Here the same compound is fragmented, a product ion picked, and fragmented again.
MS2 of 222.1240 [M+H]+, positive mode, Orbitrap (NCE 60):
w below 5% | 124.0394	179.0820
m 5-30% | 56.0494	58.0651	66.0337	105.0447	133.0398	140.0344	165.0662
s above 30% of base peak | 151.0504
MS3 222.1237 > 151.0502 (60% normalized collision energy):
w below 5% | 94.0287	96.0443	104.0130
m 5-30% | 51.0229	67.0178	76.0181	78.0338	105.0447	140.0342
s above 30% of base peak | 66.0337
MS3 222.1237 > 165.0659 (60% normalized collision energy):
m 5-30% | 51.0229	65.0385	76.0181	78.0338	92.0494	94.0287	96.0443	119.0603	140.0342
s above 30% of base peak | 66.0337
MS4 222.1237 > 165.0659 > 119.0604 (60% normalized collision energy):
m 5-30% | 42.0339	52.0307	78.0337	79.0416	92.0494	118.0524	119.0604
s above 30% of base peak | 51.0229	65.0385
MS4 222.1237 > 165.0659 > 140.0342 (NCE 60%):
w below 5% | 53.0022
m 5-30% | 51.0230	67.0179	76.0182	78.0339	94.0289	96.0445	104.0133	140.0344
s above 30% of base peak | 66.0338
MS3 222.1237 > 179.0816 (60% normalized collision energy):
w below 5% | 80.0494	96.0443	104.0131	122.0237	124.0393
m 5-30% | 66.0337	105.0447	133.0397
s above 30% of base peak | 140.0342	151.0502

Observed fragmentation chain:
C11H16N3O2+ -(C4H9N)-> C7H7N2O2+
C11H16N3O2+ -(C3H7N)-> C8H9N2O2+ -(CH2O2)-> C7H7N2+
C11H16N3O2+ -(C2H5N)-> C9H11N2O2+
Q: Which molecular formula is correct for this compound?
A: C11H15N3O2
Q: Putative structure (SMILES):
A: O=C(O)c1ccnc(N2CCCNCC2)c1
